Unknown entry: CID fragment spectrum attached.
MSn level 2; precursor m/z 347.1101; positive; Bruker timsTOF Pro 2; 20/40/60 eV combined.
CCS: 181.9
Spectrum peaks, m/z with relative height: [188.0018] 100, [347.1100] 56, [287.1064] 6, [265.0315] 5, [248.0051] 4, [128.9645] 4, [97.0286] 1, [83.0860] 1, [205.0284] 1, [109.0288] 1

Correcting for [M+H]+, the parent compound comes out at 347.1101 - 1.0073 = 346.1028 Da.
Elemental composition C14H22N2O4S2 (+2.1 ppm, RDBE 5), picked from 95 formulas within 10 ppm.
Main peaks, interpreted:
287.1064 C12H19N2O4S+, loss of C2H4S
265.0315 C8H13N2O4S2+, loss of C6H10
248.0051 C8H10NO4S2+, loss of C6H13N
188.0018 C6H6NO4S+, loss of C8H17NS
128.9645 C4HO3S+, loss of C10H22N2OS
Interpreted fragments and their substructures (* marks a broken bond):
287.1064 *N(CC(*)(CC)CC)C(=O)c1cc(S(N)(=O)=O)oc1C
265.0315 *SCCN(*)C(=O)c1cc(S(N)(=O)=O)oc1C
188.0018 *C(=O)c1cc(S(N)(=O)=O)oc1C
With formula C14H22N2O4S2, the structure that explains the spectrum is O=S(N)(=O)c1cc(C(=O)N2CCSC(CC)(CC)C2)c(C)o1.
